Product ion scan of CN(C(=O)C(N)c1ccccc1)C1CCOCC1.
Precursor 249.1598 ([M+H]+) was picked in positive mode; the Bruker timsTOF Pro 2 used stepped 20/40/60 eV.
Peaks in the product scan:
| m/z | rel. int. | ion |
|---|---|---|
| 204.1387 | 77 | C13H18NO+ |
| 150.0917 | 18 | C9H12NO+ |
| 116.1070 | 13 | C6H14NO+ |
| 114.0919 | 34 | C6H12NO+ |
| 106.0656 | 100 | C7H8N+ |
| 91.0547 | 28 | C7H7+ |
| 83.0495 | 19 | C5H7O+ |
| 79.0547 | 30 | C6H7+ |
Collision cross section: 157.5
